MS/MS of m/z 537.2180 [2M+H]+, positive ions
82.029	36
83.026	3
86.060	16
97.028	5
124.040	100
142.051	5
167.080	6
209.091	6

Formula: C12H16N2O5
Smiles: Cc1noc(C)c1C(=O)N1CCOCC1CC(=O)O
Instrument: Bruker timsTOF Pro 2
Collision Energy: 60 eV
Ccs: 211.9
